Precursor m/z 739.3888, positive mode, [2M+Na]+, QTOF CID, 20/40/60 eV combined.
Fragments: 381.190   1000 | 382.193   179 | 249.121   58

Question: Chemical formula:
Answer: C19H26N4O3
Question: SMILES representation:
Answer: COCCN1CC(C(=O)NC(C)(C)c2nc3ccccc3n2C)CC1=O
